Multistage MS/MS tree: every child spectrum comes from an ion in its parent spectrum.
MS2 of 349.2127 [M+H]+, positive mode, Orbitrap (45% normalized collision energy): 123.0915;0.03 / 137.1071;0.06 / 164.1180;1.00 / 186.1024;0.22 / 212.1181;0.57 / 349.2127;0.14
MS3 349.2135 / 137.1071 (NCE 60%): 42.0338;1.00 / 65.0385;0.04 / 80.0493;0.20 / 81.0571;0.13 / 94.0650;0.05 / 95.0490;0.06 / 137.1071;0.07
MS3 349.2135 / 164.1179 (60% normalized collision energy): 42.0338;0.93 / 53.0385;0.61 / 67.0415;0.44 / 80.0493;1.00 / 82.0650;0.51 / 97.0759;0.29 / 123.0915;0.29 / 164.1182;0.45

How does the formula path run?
C20H25N6+, minus C11H11N3 gives C9H14N3+
{"formula": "C20H24N6", "smiles": "C1CN(c2nc(C)nc(C)c2C)CCN1c1nc2ccccc2nc1C"}
